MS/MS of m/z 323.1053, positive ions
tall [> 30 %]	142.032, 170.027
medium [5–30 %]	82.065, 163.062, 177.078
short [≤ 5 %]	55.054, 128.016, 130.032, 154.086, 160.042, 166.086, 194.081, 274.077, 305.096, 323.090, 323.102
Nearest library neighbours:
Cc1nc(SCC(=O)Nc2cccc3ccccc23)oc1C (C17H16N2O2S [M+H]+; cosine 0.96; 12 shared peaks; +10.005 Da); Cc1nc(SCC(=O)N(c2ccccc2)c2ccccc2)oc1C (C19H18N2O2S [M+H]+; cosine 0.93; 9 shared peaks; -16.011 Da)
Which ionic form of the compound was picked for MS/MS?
[M+H]+
Monoisotopic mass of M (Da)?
322.0987
So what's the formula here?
C15H18N2O4S
Rings/DBs:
8
Identified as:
N-(3,4-dimethoxyphenyl)-2-[(4,5-dimethyl-1,3-oxazol-2-yl)sulfanyl]acetamide
Give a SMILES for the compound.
COc1ccc(NC(=O)CSc2nc(C)c(C)o2)cc1OC
Instrument:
Orbitrap ID-X
Collision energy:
NCE 30%
